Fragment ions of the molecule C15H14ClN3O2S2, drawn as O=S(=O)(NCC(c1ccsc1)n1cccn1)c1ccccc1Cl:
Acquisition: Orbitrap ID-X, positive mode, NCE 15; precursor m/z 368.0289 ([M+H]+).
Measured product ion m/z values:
mz | 69.0445 | 124.0213 | 125.0292 | 140.0163 | 299.9914 | 368.0283
Rel. Int. | 0.18 | 0.13 | 0.61 | 0.09 | 1.00 | 0.08
